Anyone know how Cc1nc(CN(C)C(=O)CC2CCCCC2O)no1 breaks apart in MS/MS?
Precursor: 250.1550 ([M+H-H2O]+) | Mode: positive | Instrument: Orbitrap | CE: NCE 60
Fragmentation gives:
**over 30%** 44.0493 [C2H6N+]	67.0539 [C5H7+]	81.0695 [C6H9+]	95.0851 [C7H11+]
**5 to 30%** 55.0540 [C4H7+]	79.0539 [C6H7+]	93.0695 [C7H9+]
